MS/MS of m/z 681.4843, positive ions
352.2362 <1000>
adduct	[2M+Na]+
neutral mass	329.2467
formula	C20H31N3O
fragments	352.2362 C20H31N3NaO+
instrument	Bruker timsTOF Pro 2
collision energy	20 eV
ccs	267.8
